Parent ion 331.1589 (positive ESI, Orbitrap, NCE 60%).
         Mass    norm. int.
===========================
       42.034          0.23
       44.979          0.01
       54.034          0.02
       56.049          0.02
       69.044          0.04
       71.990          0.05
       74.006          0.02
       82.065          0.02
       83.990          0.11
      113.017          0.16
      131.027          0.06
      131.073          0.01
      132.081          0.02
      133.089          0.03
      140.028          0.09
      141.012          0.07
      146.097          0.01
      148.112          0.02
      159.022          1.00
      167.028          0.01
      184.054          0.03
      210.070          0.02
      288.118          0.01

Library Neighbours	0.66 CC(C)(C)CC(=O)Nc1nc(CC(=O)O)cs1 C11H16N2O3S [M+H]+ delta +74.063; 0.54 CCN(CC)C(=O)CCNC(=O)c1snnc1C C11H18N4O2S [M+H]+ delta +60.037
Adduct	[M+H]+
Candidate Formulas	C17H22N4OS (+0.6 ppm), C13H25ClF2N2O3 (-1.7 ppm), C9H26N6O3S2 (+2.6 ppm), C15H29Cl2FO2 (-3.8 ppm); 24 CHNOPSFCl formulas within 5 ppm
Formula	C17H22N4OS
Smiles	CNc1nc(C(=O)N2CCN(c3cccc(C)c3C)CC2)cs1
